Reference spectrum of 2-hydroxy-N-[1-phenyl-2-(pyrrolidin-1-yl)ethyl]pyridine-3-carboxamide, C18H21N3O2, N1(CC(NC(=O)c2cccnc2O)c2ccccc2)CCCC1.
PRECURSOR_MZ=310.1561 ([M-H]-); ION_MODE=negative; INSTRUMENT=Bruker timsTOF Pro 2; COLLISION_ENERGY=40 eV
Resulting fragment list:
mz,intensity
93.022,78
121.017,57
136.039,3
226.074,100
239.083,7
310.157,2
